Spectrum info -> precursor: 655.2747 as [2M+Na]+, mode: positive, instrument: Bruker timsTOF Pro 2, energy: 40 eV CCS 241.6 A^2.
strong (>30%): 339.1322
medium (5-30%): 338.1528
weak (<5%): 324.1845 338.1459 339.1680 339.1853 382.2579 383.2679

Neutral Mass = 316.1423
Formula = C17H20N2O4
Fragments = 339.1322 C17H20N2NaO4+
